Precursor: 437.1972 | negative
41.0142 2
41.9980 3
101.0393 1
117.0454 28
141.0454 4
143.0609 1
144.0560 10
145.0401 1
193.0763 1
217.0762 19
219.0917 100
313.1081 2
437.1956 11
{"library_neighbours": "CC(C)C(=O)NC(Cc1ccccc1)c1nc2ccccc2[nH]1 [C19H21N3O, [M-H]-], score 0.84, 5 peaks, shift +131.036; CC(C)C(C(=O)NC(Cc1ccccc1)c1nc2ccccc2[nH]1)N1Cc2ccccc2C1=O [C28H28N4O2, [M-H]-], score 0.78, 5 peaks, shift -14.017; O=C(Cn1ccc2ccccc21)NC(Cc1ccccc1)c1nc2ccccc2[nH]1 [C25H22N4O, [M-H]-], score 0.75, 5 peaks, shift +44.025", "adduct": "[M-H]-", "neutral_mass": "438.2056", "candidate_formulas": "C21H33F3O4S (-1.6 ppm), C14H33F2N4O7P (-2.3 ppm), C27H26N4O2 (-2.5 ppm), C12H27F5N10S (-3.7 ppm), C16H28F6N4O3 (-4.8 ppm); 75 CHNOPSFCl formulas within 5 ppm", "formula": "C27H26N4O2", "smiles": "COCCn1cc(C(=O)NC(Cc2ccccc2)c2nc3ccccc3[nH]2)c2ccccc21", "instrument": "Orbitrap ID-X, MSn scans merged into one pseudo-MS2", "collision_energy": "merged NCE 20/30/40/45/60"}
